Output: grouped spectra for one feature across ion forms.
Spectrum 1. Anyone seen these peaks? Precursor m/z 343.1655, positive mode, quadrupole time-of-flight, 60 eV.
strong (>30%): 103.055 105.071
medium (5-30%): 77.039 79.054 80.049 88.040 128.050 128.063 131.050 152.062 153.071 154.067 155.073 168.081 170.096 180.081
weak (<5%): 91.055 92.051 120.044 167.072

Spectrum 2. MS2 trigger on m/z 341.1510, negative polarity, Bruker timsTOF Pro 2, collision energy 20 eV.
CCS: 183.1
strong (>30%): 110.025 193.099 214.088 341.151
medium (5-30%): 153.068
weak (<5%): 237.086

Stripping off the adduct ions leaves 342.1582 from 343.1655 as [M+H]+, 342.1583 from 341.1510 as [M-H]-.
What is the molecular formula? C19H22N2O4. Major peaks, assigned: from the [M+H]+ precursor, 180.081 C13H10N+, 168.081 C12H10N+, 105.071 C8H9+, 103.055 C8H7+, 77.039 C6H5+. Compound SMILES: O=C(O)CC1CN(C(=O)c2cccn2CCc2ccccc2)CCO1.
